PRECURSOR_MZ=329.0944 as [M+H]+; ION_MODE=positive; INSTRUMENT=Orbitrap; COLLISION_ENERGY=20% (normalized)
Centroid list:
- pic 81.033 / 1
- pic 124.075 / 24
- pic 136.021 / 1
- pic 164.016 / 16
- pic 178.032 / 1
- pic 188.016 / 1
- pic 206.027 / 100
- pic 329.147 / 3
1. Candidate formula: C17H16N2O3S
2. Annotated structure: COc1ccccc1NC(=O)CC1Sc2ccccc2NC1=O
